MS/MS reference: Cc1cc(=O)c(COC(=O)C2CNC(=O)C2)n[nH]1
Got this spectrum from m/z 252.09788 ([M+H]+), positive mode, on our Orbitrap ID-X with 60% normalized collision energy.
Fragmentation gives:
{"mz": 95.05997, "int": 100} <C5H7N2+>
{"mz": 83.03616, "int": 76} <C4H5NO+>
{"mz": 42.03367, "int": 66} <C2H4N+>
{"mz": 123.05487, "int": 44} <C6H7N2O+>
{"mz": 84.04399, "int": 38} <C4H6NO+>
{"mz": 68.01272, "int": 24} <C3H2NO+>
{"mz": 42.00986, "int": 21} <C2H2O+>
{"mz": 68.04912, "int": 19} <C4H6N+>
{"mz": 54.03359, "int": 19} <C3H4N+>
{"mz": 56.04921, "int": 17} <C3H6N+>
{"mz": 130.04945, "int": 13} <C5H8NO3+>
{"mz": 55.04139, "int": 12} <C3H5N+>
